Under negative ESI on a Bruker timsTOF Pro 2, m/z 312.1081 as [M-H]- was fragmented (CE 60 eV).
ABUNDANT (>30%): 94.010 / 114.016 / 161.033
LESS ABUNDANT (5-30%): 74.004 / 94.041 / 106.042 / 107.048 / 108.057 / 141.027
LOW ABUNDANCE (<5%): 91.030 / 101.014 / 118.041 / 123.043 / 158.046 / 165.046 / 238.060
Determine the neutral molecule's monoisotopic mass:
313.1150
Q: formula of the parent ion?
C13H13F3N5O-
Q: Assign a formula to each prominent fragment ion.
161.033 C6H4F3N2-, 141.027 C6H3F2N2-, 118.041 C6H4N3-, 108.057 C5H6N3-, 94.041 C4H4N3-, 91.030 C5H3N2-, 74.004 C5N-
Peak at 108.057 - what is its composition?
C5H6N3-
Formula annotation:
C13H14F3N5O
IHD?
8
Candidate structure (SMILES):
COC1CC(c2ncn[nH]2)N(c2ccc(C(F)(F)F)cn2)C1
